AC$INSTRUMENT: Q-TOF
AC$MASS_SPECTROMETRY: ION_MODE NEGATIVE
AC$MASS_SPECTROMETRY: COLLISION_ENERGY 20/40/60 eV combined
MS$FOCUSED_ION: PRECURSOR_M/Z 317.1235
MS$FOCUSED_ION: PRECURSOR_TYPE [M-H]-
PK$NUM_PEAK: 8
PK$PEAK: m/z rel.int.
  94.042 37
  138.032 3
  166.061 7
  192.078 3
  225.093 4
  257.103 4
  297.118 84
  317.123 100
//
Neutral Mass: 318.1304
Formula: C13H17F3N4O2
Groups: ester, tertiary amine, pyrrolidine, pyrimidine, trifluoromethyl
Smiles: CCOC(=O)c1nccc(NC2CCN(CC(F)(F)F)C2)n1
